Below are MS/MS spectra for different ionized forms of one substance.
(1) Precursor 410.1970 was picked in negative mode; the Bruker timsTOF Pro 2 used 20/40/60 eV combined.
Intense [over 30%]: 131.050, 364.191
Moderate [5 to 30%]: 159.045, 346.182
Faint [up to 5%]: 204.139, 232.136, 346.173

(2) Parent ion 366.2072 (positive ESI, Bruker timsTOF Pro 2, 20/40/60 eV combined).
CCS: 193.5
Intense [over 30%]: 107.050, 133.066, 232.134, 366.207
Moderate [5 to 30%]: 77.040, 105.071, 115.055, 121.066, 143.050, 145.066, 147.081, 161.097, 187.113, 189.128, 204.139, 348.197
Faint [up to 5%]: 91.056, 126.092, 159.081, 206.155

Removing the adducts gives 365.1988 from 410.1970 as [M+HCOO]-; 365.1999 from 366.2072 as [M+H]+.
Which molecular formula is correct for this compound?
C23H27NO3
Label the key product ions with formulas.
from the [M+H]+ precursor, 232.134 C14H18NO2+; 187.113 C13H15O+; 147.081 C10H11O+; 133.066 C9H9O+; 107.050 C7H7O+
Structure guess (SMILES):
O=C(N1CCC(CCc2ccc(O)cc2)CC1)C1(O)Cc2ccccc2C1
Compound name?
2-{4-[2-(4-hydroxyphenyl)ethyl]piperidine-1-carbonyl}-2,3-dihydro-1H-inden-2-ol
